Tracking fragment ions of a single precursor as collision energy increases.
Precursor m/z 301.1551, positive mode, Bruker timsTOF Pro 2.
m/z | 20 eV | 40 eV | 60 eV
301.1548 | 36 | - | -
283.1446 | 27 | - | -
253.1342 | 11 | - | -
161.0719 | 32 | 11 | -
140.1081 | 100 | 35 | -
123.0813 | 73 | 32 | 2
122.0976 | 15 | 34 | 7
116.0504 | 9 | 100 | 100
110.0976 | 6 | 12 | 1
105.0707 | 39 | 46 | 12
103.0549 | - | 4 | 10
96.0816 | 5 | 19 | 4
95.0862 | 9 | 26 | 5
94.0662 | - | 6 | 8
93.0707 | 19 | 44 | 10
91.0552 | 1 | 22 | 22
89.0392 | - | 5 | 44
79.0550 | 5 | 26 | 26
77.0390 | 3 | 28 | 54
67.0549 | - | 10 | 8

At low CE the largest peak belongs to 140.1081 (C8H14NO+); by high CE, 116.0504 (C8H6N+) is largest.
- Precursor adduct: [M+H]+
- Assign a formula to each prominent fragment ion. 283.1446 C17H19N2O2+, 253.1342 C16H17N2O+, 161.0719 C9H9N2O+, 140.1081 C8H14NO+, 123.0813 C8H11O+, 122.0976 C8H12N+, 116.0504 C8H6N+, 110.0976 C7H12N+
- Suggest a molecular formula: C17H20N2O3
- SMILES: C12(CCOCC1)C(O)CC2NC(=O)Cc1cccc(C#N)c1
